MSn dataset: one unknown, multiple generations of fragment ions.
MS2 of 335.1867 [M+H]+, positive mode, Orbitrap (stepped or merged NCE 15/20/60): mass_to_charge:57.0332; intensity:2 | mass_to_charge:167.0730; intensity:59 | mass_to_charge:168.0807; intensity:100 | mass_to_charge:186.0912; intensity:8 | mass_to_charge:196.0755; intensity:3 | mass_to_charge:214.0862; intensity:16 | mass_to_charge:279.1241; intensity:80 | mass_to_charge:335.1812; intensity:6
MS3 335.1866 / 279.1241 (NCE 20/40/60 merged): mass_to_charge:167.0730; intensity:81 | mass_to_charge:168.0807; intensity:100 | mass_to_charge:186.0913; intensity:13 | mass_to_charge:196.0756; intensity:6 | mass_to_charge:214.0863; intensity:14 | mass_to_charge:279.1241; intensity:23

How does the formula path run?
C20H23N4O+, minus C4H8 gives C16H15N4O+
Q: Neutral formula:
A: C20H22N4O
Q: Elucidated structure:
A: CC(C)(C)n1nccc1NC(=O)c1nc2ccccc2cc1C1CC1
